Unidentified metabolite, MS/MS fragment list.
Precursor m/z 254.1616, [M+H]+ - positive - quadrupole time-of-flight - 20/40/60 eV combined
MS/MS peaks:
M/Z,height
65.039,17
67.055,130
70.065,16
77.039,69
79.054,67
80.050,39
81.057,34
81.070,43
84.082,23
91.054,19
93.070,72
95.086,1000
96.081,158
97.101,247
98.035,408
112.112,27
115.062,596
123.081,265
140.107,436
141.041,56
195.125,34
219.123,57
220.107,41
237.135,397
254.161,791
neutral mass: 253.1539
precursor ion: C11H20N5O2+
fragments: 140.107 C8H14NO+, 115.062 C3H7N4O+, 95.086 C7H11+
formula: C11H19N5O2
rdbe: 5
groups: amide, primary amine
smiles: CC1(N)CCCCC1C(=O)NCc1n[nH]c(=O)[nH]1
